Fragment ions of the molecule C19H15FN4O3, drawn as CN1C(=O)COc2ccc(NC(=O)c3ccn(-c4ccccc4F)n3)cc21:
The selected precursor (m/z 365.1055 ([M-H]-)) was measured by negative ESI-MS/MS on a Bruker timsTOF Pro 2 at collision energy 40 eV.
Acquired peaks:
110.042, 9 | 141.046, 100 [C9H5N2-] | 161.053, 27 [C9H6FN2-]
